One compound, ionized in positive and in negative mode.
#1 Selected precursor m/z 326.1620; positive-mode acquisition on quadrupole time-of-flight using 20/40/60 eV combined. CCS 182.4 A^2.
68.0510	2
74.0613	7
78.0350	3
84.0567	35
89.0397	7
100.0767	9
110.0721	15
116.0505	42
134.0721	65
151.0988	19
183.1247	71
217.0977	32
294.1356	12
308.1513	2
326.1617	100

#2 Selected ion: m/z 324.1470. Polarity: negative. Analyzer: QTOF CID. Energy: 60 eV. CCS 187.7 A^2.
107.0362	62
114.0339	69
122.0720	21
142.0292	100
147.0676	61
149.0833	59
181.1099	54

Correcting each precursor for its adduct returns 325.1547 from 326.1620 as [M+H]+, 325.1543 from 324.1470 as [M-H]-.
{"formula": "C17H19N5O2", "fragments": "from the [M+H]+ precursor, 217.0977 C12H13N2O2+; 183.1247 C8H15N4O+; 134.0721 C7H8N3+; 116.0505 C8H6N+; 84.0567 C3H6N3+", "smiles": "COC1CC(c2nc(C)n[nH]2)N(C(=O)Cc2ccc(C#N)cc2)C1"}
